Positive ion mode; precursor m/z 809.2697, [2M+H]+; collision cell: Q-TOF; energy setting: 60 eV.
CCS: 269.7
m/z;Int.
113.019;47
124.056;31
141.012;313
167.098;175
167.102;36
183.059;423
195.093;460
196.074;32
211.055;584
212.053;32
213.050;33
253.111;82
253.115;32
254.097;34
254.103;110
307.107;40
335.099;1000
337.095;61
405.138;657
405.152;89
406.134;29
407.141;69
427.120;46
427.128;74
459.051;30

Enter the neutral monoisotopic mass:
404.1318
What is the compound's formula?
C19H21FN4O3S
Which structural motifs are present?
amide, lactam, benzene ring, piperazine, thiazole, aryl fluoride
Structure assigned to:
N-(4-{2-[2-(2-fluorophenyl)-3-oxopiperazin-1-yl]-2-oxoethyl}-1,3-thiazol-2-yl)-2-methylpropanamide
Any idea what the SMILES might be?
CC(C)C(=O)Nc1nc(CC(=O)N2CCNC(=O)C2c2ccccc2F)cs1
